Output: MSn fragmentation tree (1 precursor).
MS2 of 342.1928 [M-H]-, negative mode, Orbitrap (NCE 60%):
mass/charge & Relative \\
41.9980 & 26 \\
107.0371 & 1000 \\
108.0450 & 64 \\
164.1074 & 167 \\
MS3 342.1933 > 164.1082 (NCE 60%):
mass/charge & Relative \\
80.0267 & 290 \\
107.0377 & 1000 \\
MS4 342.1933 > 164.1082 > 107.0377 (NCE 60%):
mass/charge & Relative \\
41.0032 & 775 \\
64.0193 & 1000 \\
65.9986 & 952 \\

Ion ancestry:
C18H24N5O2- -(C8H10N4O)-> C10H14NO- -(C4H9)-> C6H5NO-
FORMULA	C18H25N5O2
SMILES	n1c(C)nc2n1CC(NC(=O)Nc1cccc(OCC(C)C)c1)CC2
